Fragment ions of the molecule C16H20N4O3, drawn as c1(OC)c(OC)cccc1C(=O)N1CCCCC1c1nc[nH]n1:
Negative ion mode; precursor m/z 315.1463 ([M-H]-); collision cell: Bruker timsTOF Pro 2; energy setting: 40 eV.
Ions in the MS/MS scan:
peak_mz    intensity  label
--------------------------------
178.0506   100        C9H8NO3-
108.0233   15
242.0907   14
165.0421   14
135.0443   14         C8H7O2-
300.1249   12         C15H16N4O3-
Ion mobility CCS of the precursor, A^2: 181.6
